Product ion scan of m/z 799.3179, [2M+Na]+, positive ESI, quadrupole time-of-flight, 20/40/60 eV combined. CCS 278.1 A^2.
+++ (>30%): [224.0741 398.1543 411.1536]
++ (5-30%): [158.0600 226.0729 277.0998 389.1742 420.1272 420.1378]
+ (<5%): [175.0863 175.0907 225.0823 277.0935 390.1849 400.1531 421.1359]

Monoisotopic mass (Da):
388.1648
Which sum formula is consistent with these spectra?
C21H20N6O2
Interpreted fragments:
175.0863 C10H11N2O+, 158.0600 C10H8NO+
Enter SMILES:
COc1ccc(-c2nn(-c3ccccc3)cc2C(=O)N(C)Cc2nnc[nH]2)cc1
Proposed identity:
3-(4-methoxyphenyl)-N-methyl-1-phenyl-N-[(4H-1,2,4-triazol-3-yl)methyl]-1H-pyrazole-4-carboxamide
